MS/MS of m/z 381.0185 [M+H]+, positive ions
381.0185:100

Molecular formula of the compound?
C16H8ClF3N4S
Instrument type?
Orbitrap ID-X
Energy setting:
NCE 20
